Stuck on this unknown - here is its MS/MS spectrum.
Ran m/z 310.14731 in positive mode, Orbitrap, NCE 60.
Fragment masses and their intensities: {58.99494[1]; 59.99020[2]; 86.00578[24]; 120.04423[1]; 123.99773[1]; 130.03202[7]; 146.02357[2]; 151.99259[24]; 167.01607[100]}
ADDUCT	[M+H]+
FORMULA	C16H23NO3S
SMILES	CCCCOc1ccc(C(=S)N2CCOCC2)cc1OC
NAME	4-(4-butoxy-3-methoxybenzothioyl)morpholine
